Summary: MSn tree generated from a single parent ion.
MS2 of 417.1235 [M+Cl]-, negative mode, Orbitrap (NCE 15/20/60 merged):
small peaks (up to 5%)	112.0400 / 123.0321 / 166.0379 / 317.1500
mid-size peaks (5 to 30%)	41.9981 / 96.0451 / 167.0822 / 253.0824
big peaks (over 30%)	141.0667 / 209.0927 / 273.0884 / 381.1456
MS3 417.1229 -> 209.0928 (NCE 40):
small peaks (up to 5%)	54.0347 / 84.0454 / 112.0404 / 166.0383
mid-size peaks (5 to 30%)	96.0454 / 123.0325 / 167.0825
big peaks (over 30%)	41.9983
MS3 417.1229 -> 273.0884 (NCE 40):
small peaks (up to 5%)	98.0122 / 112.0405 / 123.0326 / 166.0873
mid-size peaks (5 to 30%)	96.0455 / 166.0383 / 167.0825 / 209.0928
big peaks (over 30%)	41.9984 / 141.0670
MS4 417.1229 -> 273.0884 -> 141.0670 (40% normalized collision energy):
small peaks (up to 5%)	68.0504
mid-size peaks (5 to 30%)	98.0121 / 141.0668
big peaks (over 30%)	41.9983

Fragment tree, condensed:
C18H23ClFN2O6- -(C8H10ClFO3)-> C10H13N2O3-
C18H23ClFN2O6- -(C4H10ClFO2)-> C14H13N2O4- -(C8H4O2)-> C6H9N2O2-
- Suggest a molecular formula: C18H23FN2O6
- Propose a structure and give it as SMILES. CC(C)C(NC(=O)OCc1ccccc1)C(=O)NC(CC(=O)O)C(=O)CF
